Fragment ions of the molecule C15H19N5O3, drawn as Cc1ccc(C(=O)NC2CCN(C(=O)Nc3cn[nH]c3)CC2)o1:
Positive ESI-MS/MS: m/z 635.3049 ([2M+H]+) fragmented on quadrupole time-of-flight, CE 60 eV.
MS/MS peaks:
Minor: 207.0770 [C10H11N2O3+], 209.1292 [C11H17N2O2+], 84.0808 [C5H10N+]
Moderate: 126.0559 [C6H8NO2+], 192.1026 [C11H14NO2+]
Major: 235.1086 [C12H15N2O3+], 109.0291 [C6H5O2+]
Ion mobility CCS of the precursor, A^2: 260.2
